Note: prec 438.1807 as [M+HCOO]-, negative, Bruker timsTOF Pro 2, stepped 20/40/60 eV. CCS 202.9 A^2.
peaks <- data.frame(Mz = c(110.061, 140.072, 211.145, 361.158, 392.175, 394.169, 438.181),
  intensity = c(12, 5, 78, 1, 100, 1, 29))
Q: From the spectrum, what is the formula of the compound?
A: C20H28ClN3O3
Q: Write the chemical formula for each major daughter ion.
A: 392.175 C20H27ClN3O3-; 211.145 C11H19N2O2-; 110.061 C6H8NO-
Q: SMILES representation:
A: CC(=O)N1CCN(C(=O)NCCc2cccc(Cl)c2)CCC12CCOCC2
Q: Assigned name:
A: 7-acetyl-N-[2-(3-chlorophenyl)ethyl]-3-oxa-7,10-diazaspiro[5.6]dodecane-10-carboxamide
